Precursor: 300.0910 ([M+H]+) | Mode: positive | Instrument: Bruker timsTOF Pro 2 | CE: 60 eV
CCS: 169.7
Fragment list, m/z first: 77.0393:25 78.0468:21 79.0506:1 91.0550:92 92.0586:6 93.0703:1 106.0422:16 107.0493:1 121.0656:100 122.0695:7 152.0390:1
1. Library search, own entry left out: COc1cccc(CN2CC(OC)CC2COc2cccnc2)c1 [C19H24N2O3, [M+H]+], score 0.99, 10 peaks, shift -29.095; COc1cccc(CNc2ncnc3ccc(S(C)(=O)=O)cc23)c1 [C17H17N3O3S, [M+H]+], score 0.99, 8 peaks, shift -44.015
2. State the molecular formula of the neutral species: C13H17NO5S
3. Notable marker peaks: 91.0550 = benzyl/tropylium; 77.0393 = phenyl
4. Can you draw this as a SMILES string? COc1cccc(CC(=O)NC2CS(=O)(=O)CC2O)c1
5. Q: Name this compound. N-[(3S,4S)-4-hydroxy-1,1-dioxo-1lambda6-thiolan-3-yl]-2-(3-methoxyphenyl)acetamide
